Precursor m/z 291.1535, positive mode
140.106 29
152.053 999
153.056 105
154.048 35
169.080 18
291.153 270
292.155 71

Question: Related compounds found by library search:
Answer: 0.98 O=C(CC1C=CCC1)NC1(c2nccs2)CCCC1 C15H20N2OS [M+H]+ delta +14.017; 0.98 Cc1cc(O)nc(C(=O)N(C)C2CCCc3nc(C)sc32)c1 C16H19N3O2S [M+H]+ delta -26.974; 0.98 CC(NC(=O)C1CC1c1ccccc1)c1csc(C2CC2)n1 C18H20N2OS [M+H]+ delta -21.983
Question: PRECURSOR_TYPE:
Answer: [M+H-H2O]+
Question: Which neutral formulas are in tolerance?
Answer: C16H24N2O2S (+3.0 ppm), C13H23ClF2N4 (-3.7 ppm), C12H24N2O7 (-5.1 ppm), C18H22F2O2 (-6.5 ppm), C18H25ClO2 (+8.0 ppm); 26 CHNOPSFCl formulas within 10 ppm
Question: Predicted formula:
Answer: C16H24N2O2S
Question: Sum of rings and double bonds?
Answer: 6
Question: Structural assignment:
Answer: C1CCCC(O)(CC(=O)NC(C)c2csc(C3CC3)n2)C1
Question: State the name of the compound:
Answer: N-[1-(2-cyclopropyl-1,3-thiazol-4-yl)ethyl]-2-(1-hydroxycyclohexyl)acetamide
Question: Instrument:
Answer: Bruker timsTOF Pro 2
Question: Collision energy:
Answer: 20 eV
Question: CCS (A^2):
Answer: 170.1
